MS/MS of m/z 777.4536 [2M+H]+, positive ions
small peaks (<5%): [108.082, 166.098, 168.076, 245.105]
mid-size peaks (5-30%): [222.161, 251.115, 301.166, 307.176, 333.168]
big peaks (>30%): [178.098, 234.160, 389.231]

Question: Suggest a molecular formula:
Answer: C19H28N6O3
Question: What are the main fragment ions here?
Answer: 389.231 C19H29N6O3+, 333.168 C15H21N6O3+, 251.115 C11H15N4O3+, 234.160 C13H20N3O+, 178.098 C9H12N3O+
Question: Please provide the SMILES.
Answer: Cn1cc(C2C(CNc3cc(=O)n(C)c(=O)n3C)CC(=O)N2C(C)(C)C)cn1
Question: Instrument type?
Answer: Bruker timsTOF Pro 2
Question: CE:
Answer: 40 eV
Question: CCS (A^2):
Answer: 268.7
